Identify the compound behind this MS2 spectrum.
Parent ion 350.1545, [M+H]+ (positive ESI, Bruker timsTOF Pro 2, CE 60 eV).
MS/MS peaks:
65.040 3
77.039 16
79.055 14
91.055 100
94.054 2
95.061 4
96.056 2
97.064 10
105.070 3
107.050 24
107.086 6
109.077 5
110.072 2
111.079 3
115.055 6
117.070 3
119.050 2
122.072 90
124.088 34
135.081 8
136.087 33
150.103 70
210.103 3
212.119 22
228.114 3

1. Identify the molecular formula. C17H23N3O3S
2. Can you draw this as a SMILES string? CCOc1ccccc1CS(=O)(=O)Cc1nnc(C2CCC2)n1C
